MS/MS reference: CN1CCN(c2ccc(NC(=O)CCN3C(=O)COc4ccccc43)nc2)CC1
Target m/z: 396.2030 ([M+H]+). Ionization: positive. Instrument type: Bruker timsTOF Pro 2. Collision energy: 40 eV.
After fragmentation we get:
134.061 49 C8H8NO+
148.088 11 C8H10N3+
162.056 100 C9H8NO2+
176.119 26 C10H14N3+
193.146 30 C10H17N4+
204.067 22 C11H10NO3+
229.145 61 C13H17N4+
247.156 86 C13H19N4O+
378.193 6 C21H24N5O2+
